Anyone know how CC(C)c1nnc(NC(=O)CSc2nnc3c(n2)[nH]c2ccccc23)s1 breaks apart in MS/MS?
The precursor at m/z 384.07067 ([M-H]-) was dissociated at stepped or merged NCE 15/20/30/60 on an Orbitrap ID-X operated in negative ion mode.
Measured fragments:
57.97497  14 [CNS-] / 72.98580  4 / 142.04001  75 / 185.01630  6 / 209.05617  5 / 241.01800  100 [C11H5N4OS-] / 310.08707  8 / 384.07028  8
